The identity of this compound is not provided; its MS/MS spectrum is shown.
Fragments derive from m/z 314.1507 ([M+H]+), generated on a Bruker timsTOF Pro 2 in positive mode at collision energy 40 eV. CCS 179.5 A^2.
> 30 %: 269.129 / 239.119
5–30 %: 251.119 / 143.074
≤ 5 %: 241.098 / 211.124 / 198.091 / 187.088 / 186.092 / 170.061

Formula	C17H19N3O3
Groups	amide, benzene ring, pyridine
Smiles	Cc1ccnc2ccc(C(=O)NC3(C(N)=O)CCOCC3)cc12
Name	N-(4-carbamoyloxan-4-yl)-4-methylquinoline-6-carboxamide
